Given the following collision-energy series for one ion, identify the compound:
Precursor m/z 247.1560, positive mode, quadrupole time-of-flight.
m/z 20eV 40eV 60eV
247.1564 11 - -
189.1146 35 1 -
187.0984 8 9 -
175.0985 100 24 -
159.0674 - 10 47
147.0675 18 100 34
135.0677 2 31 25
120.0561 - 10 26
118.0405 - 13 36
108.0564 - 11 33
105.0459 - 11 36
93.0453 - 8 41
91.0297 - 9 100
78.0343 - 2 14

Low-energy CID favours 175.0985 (C9H11N4+), whereas high-energy CID favours 91.0297 (C5H3N2+).
Question: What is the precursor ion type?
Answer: [M+H]+
Question: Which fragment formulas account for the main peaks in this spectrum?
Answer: 189.1146 C10H13N4+, 175.0985 C9H11N4+, 159.0674 C8H7N4+, 147.0675 C7H7N4+, 135.0677 C6H7N4+, 120.0561 C6H6N3+, 118.0405 C6H4N3+, 93.0453 C5H5N2+
Question: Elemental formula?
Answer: C13H18N4O
Question: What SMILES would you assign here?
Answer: Cc1cc(C#N)nc(N(CCCCO)C2CC2)n1
Question: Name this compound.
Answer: 2-[cyclopropyl(4-hydroxybutyl)amino]-6-methylpyrimidine-4-carbonitrile
